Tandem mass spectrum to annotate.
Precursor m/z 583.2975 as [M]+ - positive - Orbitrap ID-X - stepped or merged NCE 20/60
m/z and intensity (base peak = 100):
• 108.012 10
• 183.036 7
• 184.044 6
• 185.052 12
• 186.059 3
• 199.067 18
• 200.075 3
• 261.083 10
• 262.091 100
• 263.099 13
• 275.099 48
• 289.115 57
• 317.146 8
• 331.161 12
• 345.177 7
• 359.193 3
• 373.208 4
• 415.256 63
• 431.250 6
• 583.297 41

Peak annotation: 415.256 C29H36P+; 289.115 C20H18P+; 262.091 C18H15P+. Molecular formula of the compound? C37H44O4P+. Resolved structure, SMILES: COc1cc(C(=O)OCCCCCCCCCCC[P+](c2ccccc2)(c2ccccc2)c2ccccc2)ccc1O.
